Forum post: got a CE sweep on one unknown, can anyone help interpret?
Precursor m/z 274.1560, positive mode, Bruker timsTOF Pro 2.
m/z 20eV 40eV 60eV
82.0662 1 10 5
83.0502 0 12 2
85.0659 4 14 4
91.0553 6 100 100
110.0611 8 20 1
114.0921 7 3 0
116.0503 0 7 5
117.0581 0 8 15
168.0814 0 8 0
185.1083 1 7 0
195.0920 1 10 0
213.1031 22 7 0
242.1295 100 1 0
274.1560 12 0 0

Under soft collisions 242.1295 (C14H16N3O+) leads; under hard collisions 91.0553 (C7H7+) leads.
ADDUCT: [M+H]+
FORMULA: C15H19N3O2
SMILES: COC1(c2nc(Cc3ccccc3)no2)CCNCC1
